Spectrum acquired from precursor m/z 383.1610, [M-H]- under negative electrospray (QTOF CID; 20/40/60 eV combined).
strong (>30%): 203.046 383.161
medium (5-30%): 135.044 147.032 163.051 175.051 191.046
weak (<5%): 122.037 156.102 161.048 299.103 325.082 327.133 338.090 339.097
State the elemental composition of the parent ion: C21H23N2O5-
Annotation, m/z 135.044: C8H7O2-
Molecular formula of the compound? C21H24N2O5
How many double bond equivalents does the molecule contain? 11
Detected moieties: amide; lactam; benzene ring
Tentative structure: CCOc1ccc(CCNC(=O)c2ccc3c(c2)OCC(=O)N3)cc1OCC
Structure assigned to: N-[2-(3,4-diethoxyphenyl)ethyl]-3-oxo-3,4-dihydro-2H-1,4-benzoxazine-7-carboxamide
